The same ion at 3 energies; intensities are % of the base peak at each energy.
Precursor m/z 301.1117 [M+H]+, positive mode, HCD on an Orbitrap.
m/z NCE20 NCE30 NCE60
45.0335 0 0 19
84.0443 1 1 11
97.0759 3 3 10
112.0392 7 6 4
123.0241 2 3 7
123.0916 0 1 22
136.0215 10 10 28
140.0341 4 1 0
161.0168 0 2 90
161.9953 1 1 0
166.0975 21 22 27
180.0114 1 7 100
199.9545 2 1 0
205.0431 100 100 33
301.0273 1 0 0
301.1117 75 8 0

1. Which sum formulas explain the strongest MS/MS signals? 205.0431 C10H9N2OS+, 166.0975 C8H12N3O+, 161.0168 C8H5N2S+, 136.0215 C7H6NS+, 123.0916 C7H11N2+
2. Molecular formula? C15H16N4OS
3. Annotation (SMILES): Cc1cc(C)n(CCNC(=O)c2nc3ccccc3s2)n1
